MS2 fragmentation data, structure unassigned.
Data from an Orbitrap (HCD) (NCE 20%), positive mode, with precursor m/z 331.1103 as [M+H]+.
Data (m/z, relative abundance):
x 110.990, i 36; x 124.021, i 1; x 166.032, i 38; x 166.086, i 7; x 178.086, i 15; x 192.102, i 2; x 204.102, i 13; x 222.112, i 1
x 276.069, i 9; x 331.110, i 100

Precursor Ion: C17H19N2O3S+
Fragments: 178.086 C10H12NO2+, 166.032 C8H8NOS+, 110.990 C5H3OS+
Formula: C17H18N2O3S
Rdbe: 10
Smiles: c1cscc1C(=O)N1CC(Oc2cc(C)n(C3CC3)c(=O)c2)C1
